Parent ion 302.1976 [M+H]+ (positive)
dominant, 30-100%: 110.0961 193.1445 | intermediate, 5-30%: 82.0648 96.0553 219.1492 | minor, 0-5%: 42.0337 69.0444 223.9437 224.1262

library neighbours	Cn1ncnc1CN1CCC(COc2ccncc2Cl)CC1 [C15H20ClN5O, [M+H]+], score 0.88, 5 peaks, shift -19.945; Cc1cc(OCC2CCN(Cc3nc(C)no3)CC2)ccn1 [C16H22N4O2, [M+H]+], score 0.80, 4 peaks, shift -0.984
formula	C16H23N5O
rdbe	8
smiles	Cc1cccnc1OCC1CCN(Cc2nncn2C)CC1
instrument	Orbitrap ID-X
collision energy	NCE 15/20/60 merged
